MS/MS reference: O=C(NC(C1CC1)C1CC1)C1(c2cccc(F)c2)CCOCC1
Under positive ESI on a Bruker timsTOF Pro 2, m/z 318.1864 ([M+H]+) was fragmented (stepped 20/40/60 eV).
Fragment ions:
**minor (up to 5%)** 65.0386 77.0384 79.0539 91.0544 121.0448 123.0608 146.0532
**intermediate (5 to 30%)** 67.0541 93.0699 109.0451 135.0612 149.0760 161.0764 179.0872 318.1869
**dominant (over 30%)** 95.0859
CCS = 169.2
